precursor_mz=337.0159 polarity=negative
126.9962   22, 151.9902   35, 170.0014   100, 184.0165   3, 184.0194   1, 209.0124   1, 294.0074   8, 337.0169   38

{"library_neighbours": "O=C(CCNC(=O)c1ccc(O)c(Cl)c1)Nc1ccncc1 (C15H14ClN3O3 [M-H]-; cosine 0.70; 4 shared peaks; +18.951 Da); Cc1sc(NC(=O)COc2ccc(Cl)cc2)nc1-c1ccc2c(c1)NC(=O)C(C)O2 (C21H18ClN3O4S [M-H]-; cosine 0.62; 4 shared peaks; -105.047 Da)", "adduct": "[M-H]-", "neutral_mass": "338.0225", "candidate_formulas": "C8H12Cl2N8OS (0.0 ppm), C15H12Cl2N2O3 (+2.0 ppm), C7H16Cl2N4O5S (+3.9 ppm), C21H7ClN2O (-4.5 ppm), C12H16FO4PS2 (+5.9 ppm); 135 CHNOPSFCl formulas within 10 ppm", "formula": "C15H12Cl2N2O3", "precursor_ion": "C15H11Cl2N2O3-", "fragments": "294.0074 C14H10Cl2NO2-, 170.0014 C7H5ClNO2-, 151.9902 C7H3ClNO-, 126.9962 C6H4ClO-", "smiles": "NC(=O)CNC(=O)c1c(Cl)cccc1Oc1ccccc1Cl", "instrument": "Bruker timsTOF Pro 2", "collision_energy": "20 eV", "ccs": "165.5"}
